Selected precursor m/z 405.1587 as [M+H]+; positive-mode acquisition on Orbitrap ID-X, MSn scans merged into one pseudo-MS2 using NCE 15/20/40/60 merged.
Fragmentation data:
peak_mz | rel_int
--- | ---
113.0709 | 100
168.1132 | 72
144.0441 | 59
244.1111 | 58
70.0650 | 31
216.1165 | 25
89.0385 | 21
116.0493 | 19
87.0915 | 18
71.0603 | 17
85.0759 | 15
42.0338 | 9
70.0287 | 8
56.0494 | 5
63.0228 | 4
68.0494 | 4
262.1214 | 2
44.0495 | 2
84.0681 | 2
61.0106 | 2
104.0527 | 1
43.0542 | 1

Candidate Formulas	C19H24N4O4S (-1.0 ppm), C12H27ClFN6O4P (+2.5 ppm), C22H23F3N2S (-4.9 ppm); 78 CHNOPSFCl formulas within 5 ppm
Formula	C19H24N4O4S
Precursor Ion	C19H25N4O4S+
Groups	carboxylic acid; amide; urea; thioether; benzene ring; indole; piperazine
Smiles	CSCCC(NC(=O)N1CCN(C(=O)c2c[nH]c3ccccc23)CC1)C(=O)O
